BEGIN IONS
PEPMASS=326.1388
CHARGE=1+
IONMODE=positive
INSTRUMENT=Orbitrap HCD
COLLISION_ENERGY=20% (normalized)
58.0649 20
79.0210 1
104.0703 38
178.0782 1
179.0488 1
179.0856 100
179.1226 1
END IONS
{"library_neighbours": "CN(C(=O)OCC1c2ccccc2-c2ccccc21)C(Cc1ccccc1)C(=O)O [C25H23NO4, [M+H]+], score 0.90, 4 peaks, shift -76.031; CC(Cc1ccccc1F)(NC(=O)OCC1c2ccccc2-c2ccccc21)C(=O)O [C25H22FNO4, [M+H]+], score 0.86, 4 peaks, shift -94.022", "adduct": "[M+H]+", "neutral_mass": "325.1314", "candidate_formulas": "C19H19NO4 (+0.4 ppm), C16H20FNO5 (-3.2 ppm), C13H20N5O3P (+3.5 ppm), C14H28ClNOS2 (+4.4 ppm); 21 CHNOPSFCl formulas within 5 ppm", "formula": "C19H19NO4", "class": "Benzenoids > Fluorenes", "groups": "carboxylic acid; carbamate; benzene ring", "name": "Fmoc-N-Me-Ala-OH", "smiles": "CC(C(=O)O)N(C)C(=O)OCC1c2ccccc2-c2ccccc21"}
